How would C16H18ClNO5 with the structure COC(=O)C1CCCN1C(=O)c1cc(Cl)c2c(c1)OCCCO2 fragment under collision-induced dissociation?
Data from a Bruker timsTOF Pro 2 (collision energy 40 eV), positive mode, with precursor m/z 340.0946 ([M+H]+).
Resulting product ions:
strong (>30%): 211.0160 [C10H8ClO3+]
medium (5-30%): 182.9850 [C8H4ClO3+] 170.9848 [C7H4ClO3+]
weak (<5%): 154.9899 [C7H4ClO2+] 183.0214 [C9H8ClO2+] 140.9741 [C6H2ClO2+] 155.0263 [C8H8ClO+] 127.0314 [C7H8Cl+]
Ion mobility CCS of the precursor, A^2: 177.5
